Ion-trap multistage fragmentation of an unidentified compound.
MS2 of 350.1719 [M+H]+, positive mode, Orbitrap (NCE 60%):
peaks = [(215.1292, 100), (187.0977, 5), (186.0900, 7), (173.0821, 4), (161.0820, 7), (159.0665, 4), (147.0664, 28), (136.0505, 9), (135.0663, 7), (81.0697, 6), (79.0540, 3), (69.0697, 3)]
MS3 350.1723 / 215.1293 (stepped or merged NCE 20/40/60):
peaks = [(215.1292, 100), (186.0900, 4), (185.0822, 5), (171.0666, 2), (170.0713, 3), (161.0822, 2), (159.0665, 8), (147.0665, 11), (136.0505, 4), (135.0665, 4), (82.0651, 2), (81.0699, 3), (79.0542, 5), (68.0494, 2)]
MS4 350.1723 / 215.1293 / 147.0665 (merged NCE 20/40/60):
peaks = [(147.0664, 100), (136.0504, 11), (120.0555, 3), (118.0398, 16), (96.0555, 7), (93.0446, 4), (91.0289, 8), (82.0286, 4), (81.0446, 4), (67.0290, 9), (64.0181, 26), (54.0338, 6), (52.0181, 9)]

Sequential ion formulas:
C18H20N7O+, minus C6H5N3O gives C12H15N4+, minus C5H8 gives C7H7N4+
What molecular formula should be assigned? C18H19N7O. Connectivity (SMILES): c1cn2nc(OCC3CCN(c4ccn5nccc5n4)CC3)ccc2n1. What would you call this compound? 4-({imidazo[1,2-b]pyridazin-6-yloxy}methyl)-1-{pyrazolo[1,5-a]pyrimidin-5-yl}piperidine.
